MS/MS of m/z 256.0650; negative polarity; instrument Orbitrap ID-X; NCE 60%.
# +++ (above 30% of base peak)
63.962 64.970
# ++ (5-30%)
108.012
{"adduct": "[M-H]-", "neutral_mass": "257.0722", "formula": "C11H15NO4S", "groups": "carboxylic acid, sulfonamide, benzene ring", "smiles": "Cc1cc(C(=O)O)cc(S(=O)(=O)N(C)C)c1C"}
